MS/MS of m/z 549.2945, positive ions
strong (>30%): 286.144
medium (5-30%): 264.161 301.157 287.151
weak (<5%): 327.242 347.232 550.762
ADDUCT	[2M+Na]+
NEUTRAL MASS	263.1521
FORMULA	C15H21NO3
INSTRUMENT	Bruker timsTOF Pro 2
COLLISION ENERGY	20 eV
CCS	231.6
